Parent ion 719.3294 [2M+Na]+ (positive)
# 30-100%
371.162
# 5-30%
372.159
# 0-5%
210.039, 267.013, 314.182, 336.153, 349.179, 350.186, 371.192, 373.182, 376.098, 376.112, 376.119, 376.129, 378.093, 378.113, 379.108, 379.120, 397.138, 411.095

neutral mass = 348.1699
formula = C19H20N6O
fragments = 210.039 C8H5N5NaO+
rdbe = 13
smiles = O=C(Nc1cnn(-c2ncccn2)c1)NC(c1ccccc1)C1CCC1
instrument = Bruker timsTOF Pro 2
collision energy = 40 eV
ccs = 270.3
